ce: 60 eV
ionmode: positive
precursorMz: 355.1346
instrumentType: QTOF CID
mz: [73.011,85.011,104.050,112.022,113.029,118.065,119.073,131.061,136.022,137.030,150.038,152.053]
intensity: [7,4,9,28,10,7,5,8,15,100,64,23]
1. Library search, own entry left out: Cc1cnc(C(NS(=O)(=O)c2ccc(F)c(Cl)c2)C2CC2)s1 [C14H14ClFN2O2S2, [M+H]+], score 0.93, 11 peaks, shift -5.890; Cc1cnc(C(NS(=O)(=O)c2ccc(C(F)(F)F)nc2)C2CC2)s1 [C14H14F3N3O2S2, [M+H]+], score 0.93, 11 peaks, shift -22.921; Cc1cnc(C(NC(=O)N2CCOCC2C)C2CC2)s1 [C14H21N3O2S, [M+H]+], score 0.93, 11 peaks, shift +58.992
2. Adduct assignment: [M+H]+
3. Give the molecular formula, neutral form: C17H18N6OS
4. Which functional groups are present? amide, benzene ring, thiazole
5. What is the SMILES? O=C(Cc1ccc(-n2cnnn2)cc1)NC(c1ncc(C)s1)C1CC1
